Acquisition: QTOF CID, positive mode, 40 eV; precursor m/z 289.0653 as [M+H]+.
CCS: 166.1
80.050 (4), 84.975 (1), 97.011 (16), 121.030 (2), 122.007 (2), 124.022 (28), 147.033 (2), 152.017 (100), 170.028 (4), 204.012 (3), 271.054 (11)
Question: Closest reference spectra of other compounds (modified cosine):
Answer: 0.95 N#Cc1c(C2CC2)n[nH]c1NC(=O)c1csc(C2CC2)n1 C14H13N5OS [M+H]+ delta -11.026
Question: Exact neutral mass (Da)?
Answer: 288.0569
Question: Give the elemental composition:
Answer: C14H12N2O3S
Question: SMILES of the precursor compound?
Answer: O=C(Nc1ccc2c(c1)OCO2)c1csc(C2CC2)n1
